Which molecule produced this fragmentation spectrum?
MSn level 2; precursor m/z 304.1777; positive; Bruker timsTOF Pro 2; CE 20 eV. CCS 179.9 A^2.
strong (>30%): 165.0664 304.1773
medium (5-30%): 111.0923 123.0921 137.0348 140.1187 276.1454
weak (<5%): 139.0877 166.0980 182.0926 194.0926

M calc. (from [M+H]+): 304.1777 - 1.0073 = 303.1704 Da
15 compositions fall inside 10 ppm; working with C15H21N5O2 (+3.0 ppm; RDBE 8).
Identify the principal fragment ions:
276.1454 C13H18N5O2+, loss of ethylene (C2H4)
165.0664 C8H9N2O2+, loss of C7H13N3
140.1187 C7H14N3+, loss of C8H8N2O2
137.0348 C6H5N2O2+, loss of C9H17N3
123.0921 C7H11N2+, loss of C8H11N3O2
111.0923 C6H11N2+, loss of C9H11N3O2
Fragment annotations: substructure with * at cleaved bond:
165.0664 *C(=O)Nc1ccc(OCC)nc1
140.1187 *NCc1cn(C)nc1CC
137.0348 *Oc1ccc(NC(*)=O)cn1
123.0921 *Cc1cn(C)nc1CC
Result: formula C15H21N5O2, SMILES CCOc1ccc(NC(=O)NCc2cn(C)nc2CC)cn1
